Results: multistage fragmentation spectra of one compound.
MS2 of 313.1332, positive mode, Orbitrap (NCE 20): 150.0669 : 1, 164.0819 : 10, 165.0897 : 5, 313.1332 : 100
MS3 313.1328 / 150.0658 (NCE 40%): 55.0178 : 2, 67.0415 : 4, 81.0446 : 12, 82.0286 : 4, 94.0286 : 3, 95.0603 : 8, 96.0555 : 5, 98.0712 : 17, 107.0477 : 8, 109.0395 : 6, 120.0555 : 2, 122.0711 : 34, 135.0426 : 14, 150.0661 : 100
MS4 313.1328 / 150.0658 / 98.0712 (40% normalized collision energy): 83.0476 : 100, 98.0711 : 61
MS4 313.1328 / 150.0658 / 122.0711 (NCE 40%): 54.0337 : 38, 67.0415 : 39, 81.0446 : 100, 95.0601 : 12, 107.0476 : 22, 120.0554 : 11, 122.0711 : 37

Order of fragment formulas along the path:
C13H21N4O3S+, minus C6H13NO2S gives C7H8N3O+, minus C3O gives C4H8N3+
C13H21N4O3S+, minus C6H13NO2S gives C7H8N3O+, minus CO gives C6H8N3+
ADDUCT: [M+H]+
FORMULA: C13H20N4O3S
SMILES: COc1ccnc(N2CC(CN(C)S(=O)(=O)C3CC3)C2)n1
